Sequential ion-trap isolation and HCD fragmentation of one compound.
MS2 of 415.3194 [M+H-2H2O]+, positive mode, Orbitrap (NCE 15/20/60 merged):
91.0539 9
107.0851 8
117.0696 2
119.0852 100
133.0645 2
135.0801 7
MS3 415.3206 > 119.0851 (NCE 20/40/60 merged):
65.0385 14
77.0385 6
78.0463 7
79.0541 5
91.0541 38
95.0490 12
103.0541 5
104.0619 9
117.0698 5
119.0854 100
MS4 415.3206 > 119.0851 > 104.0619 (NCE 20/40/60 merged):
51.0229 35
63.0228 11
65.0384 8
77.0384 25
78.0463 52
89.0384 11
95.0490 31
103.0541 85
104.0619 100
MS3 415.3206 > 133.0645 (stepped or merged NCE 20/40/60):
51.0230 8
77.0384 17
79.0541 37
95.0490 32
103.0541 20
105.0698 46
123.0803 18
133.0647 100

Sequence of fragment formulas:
C27H43O3+ -(C18H32O3)-> C9H11+ -(CH3)-> C8H8+
C27H43O3+ -(C18H34O2)-> C9H9O+
Question: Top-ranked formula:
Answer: C27H46O5
Question: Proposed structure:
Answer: C(C)(CC(C)C(=O)O)C1CCC2C3C(O)C(CC)C4CC(O)CCC4(C)C3CC(O)C12C
